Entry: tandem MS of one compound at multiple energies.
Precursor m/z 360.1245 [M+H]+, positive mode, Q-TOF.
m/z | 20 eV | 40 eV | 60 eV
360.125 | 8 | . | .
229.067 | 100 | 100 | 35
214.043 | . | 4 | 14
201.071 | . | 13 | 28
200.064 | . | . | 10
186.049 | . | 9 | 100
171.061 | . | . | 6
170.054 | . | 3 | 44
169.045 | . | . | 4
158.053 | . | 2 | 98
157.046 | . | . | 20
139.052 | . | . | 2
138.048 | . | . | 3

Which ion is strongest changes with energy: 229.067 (C14H10FO2+) at the low end, 186.049 (C12H7FO+) at the high end.
{"formula": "C19H18FNO5", "smiles": "COc1ccc(-c2ccc(C(=O)N3CCOC(C(=O)O)C3)c(F)c2)cc1", "name": "4-{3-fluoro-4'-methoxy-[1,1'-biphenyl]-4-carbonyl}morpholine-2-carboxylic acid"}
